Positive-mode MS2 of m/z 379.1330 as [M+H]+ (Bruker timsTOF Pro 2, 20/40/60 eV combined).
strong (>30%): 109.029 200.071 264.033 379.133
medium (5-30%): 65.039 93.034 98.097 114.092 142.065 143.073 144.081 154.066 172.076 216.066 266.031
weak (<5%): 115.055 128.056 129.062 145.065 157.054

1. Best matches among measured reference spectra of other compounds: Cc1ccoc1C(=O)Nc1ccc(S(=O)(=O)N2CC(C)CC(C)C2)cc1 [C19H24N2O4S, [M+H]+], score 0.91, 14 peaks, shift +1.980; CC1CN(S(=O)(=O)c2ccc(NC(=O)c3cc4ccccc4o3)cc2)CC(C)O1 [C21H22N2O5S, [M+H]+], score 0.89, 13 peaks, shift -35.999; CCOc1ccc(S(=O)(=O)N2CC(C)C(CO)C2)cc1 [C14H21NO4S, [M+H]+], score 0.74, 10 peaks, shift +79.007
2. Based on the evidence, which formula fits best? C18H22N2O5S
3. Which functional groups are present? amide; sulfonamide; benzene ring; morpholine; furan
4. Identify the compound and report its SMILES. c1cc(S(=O)(=O)N2CC(C)OC(C)C2)ccc1NC(=O)c1ccc(C)o1
5. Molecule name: N-{4-[(2,6-dimethylmorpholin-4-yl)sulfonyl]phenyl}-5-methylfuran-2-carboxamide
